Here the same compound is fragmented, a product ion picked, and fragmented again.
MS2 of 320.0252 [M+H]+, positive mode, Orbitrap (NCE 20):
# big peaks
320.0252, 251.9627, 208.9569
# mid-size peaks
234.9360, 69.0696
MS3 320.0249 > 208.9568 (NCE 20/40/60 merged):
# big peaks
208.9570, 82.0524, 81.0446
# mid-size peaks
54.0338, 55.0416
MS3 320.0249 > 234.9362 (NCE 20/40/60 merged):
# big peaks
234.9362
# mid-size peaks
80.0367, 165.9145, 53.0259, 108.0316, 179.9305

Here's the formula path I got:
C10H15IN3O+ -(C6H9NO)-> C4H6IN2+
C10H15IN3O+ -(C5H11N)-> C5H4IN2O+
{"formula": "C10H14IN3O", "smiles": "C1(NC(=O)c2c(I)cnn2C)CCCC1", "name": "N-cyclopentyl-4-iodo-1-methyl-1H-pyrazole-5-carboxamide"}
